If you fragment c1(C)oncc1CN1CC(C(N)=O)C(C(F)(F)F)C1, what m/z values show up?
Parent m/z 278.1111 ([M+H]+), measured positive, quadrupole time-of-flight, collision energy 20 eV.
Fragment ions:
68.049:3[C4H6N+] 96.045:100[C5H6NO+] 154.048:4[C5H7F3NO+] 166.047:37[C6H7F3NO+] 181.058:4[C9H7F2N2+] 183.074:97[C6H10F3N2O+] 195.072:3[C10H9F2N2+] 278.111:47[C11H15F3N3O2+]
